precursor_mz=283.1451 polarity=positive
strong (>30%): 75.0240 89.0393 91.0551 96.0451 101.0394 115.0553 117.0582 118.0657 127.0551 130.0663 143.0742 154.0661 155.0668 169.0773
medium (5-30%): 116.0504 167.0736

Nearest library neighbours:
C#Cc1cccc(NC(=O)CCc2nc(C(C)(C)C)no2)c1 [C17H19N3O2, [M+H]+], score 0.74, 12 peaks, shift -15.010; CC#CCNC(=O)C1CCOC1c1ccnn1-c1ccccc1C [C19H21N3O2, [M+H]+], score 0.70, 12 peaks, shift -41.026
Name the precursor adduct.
[M+H]+
Which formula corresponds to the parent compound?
C17H18N2O2
Major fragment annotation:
169.0773 C11H9N2+, 154.0661 C11H8N+, 130.0663 C9H8N+, 118.0657 C8H8N+, 117.0582 C8H7N+, 101.0394 C8H5+, 96.0451 C5H6NO+, 75.0240 C6H3+
List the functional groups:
amide, benzene ring, alkyne
Deduced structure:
C#Cc1cccc(N(C(=O)Cc2cc(C)on2)C(C)C)c1
Instrument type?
Bruker timsTOF Pro 2
Energy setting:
60 eV
